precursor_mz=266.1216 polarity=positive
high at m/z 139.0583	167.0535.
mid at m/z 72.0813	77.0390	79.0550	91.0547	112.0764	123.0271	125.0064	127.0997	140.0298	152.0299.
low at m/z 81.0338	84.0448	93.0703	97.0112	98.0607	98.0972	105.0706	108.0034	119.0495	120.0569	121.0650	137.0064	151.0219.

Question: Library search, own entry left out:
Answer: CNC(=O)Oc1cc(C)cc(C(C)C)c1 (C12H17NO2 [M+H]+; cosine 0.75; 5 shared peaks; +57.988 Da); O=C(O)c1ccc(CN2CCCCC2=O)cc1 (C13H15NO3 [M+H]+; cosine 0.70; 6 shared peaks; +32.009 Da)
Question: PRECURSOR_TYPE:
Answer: [M+H]+
Question: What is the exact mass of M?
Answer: 265.1136
Question: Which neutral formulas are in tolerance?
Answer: C12H13F2N5 (+1.6 ppm), C11H20FNO3S (-1.8 ppm), C14H19NO2S (+2.5 ppm), C9H20ClN5S (+5.8 ppm); 11 CHNOPSFCl formulas within 10 ppm
Question: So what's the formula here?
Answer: C14H19NO2S
Question: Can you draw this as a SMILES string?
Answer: CSc1ccc(OC(C)C(=O)NC2CC2C)cc1
Question: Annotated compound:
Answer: N-(2-methylcyclopropyl)-2-[4-(methylsulfanyl)phenoxy]propanamide
Question: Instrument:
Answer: Bruker timsTOF Pro 2
Question: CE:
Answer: stepped 20/40/60 eV
Question: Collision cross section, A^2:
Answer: 245.6
